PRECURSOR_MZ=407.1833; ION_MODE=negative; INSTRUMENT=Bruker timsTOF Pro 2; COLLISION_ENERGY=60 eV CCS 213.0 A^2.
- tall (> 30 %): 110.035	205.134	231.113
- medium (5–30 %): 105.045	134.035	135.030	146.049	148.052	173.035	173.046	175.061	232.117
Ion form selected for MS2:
[M-H]-
State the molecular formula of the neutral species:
C21H24N6O3
Putative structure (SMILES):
Cc1ccc(NC(=O)C(C)(C)C)cc1NC(=O)c1cnn(-c2ccc(=O)[nH]n2)c1C
